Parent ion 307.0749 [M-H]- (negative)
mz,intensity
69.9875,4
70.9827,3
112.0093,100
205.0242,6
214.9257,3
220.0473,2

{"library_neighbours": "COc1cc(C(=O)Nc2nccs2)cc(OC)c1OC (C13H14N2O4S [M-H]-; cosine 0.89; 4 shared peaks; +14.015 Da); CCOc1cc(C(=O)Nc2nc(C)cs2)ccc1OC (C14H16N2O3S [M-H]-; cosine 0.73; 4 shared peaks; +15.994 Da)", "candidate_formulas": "C12H18F2N2OS2 (-2.2 ppm), C14H16N2O4S (-2.9 ppm), C10H9F5N6 (+4.2 ppm), C14H22ClFS2 (-4.5 ppm); 32 CHNOPSFCl formulas within 5 ppm", "formula": "C14H16N2O4S", "fragments": "112.0093 C4H4N2S-", "groups": "amide; methoxy; benzene ring; thiazole", "smiles": "COc1cc(C(=O)Nc2nc(C)cs2)cc(OC)c1OC", "instrument": "Orbitrap ID-X", "collision_energy": "NCE 60%"}
